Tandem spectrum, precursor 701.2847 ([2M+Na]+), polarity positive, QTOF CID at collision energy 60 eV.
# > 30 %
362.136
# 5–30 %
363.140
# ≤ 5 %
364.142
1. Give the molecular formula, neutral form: C20H21NO4
